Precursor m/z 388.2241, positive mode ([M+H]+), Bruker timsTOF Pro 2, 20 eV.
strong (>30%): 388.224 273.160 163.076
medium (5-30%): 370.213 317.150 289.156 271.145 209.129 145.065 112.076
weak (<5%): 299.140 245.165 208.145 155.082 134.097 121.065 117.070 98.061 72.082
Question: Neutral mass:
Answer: 387.2158
Question: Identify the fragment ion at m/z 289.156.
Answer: C16H21N2O3+
Question: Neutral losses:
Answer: C4H9N (pyrrolidine) to 317.150
Question: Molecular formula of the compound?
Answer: C21H29N3O4
Question: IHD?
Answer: 9
Question: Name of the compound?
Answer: 2-(4-methylphenyl)-3-{[1-(pyrrolidine-1-carbonyl)piperidin-4-yl]formamido}propanoic acid
Question: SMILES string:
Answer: Cc1ccc(C(CNC(=O)C2CCN(C(=O)N3CCCC3)CC2)C(=O)O)cc1
